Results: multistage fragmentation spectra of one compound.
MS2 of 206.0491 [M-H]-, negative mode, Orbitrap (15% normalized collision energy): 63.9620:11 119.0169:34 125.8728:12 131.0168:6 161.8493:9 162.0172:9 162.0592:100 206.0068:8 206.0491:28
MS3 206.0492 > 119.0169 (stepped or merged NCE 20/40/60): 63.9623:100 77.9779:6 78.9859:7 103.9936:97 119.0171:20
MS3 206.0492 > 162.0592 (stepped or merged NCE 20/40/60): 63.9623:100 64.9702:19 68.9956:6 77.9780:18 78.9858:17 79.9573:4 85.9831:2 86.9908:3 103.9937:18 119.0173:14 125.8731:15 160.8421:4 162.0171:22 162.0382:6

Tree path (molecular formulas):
C7H12NO4S- -(C3H5NO2)-> C4H7O2S-
C7H12NO4S- -(CO2)-> C6H12NO2S-
1. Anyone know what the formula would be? C7H13NO4S
2. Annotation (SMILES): CN1CCS(=O)(=O)CC1CC(=O)O
